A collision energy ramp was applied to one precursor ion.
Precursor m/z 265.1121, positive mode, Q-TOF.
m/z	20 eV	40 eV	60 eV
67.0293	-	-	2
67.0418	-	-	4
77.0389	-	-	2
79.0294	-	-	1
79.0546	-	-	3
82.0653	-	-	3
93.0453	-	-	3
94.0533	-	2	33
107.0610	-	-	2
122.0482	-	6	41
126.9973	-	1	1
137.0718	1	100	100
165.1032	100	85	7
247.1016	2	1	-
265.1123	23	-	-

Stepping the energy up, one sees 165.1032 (C9H13N2O+) lose its lead to 137.0718 (C7H9N2O+).
- Adduct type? [M+H]+
- Formula: C12H16N4OS
- Which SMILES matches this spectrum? CCn1nc(C(C)C)cc1C(=O)Nc1nccs1
